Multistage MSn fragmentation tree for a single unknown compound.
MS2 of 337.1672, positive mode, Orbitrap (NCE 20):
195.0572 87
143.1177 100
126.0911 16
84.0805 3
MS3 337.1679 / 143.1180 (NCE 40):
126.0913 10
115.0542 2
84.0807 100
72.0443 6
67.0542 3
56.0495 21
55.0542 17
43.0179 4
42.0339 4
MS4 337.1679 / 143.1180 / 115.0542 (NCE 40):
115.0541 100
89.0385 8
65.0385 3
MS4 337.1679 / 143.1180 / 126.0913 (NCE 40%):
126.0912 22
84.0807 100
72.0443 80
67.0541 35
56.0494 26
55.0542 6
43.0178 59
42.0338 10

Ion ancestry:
C18H26ClN2O2+, minus C11H11ClO gives C7H15N2O+, minus H3N gives C7H12NO+
adduct: [M+H]+
formula: C18H25ClN2O2
smiles: C1CC(NC2CCCc3ccc(OC)c(Cl)c32)CCN1C(C)=O
